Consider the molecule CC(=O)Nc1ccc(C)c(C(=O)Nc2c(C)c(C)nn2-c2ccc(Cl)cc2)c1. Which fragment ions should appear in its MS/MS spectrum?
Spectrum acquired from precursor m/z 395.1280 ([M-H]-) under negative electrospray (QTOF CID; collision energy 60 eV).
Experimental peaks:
ProductMz,INTENSITY,annotation
106.066,1.00,C7H8N-
148.077,0.40,C9H10NO-
147.070,0.23,
219.033,0.22,C11H8ClN2O-
104.051,0.13,C7H6N-
231.022,0.12,
151.007,0.12,
146.060,0.10,C9H8NO-
246.044,0.10,C12H9ClN3O-
126.012,0.09,
132.046,0.09,C8H6NO-
220.065,0.09,C11H11ClN3-
CCS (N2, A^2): 201.1
